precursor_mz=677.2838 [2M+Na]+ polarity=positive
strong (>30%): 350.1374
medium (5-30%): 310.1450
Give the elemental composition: C19H21NO4. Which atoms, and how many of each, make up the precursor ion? C38H42N2NaO8+. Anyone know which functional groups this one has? amide; alcohol; methoxy; benzene ring; pyrrolidine. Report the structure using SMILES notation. COC1CC(CO)N(C(=O)c2ccc(Oc3ccccc3)cc2)C1. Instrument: Bruker timsTOF Pro 2. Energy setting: 60 eV. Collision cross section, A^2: 269.6.
